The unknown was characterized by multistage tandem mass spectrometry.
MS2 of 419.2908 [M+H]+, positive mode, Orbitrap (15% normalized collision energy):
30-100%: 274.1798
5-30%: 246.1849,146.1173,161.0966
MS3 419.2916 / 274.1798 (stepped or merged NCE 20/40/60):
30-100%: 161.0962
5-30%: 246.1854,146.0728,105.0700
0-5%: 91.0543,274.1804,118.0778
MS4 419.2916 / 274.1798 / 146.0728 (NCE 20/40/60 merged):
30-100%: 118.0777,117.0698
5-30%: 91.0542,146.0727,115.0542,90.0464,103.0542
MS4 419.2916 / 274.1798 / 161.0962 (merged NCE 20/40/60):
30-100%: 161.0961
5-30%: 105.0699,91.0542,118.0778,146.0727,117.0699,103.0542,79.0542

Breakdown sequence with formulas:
C24H39N2O4+, minus C7H15NO2 gives C17H24NO2+, minus C7H14NO gives C10H10O+
C24H39N2O4+, minus C7H15NO2 gives C17H24NO2+, minus C6H11NO gives C11H13O+
{"formula": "C24H38N2O4", "smiles": "COC(=O)C(CC(C)C)NC(=O)C(CC(C)C)NC(=O)c1ccc(C(C)(C)C)cc1"}
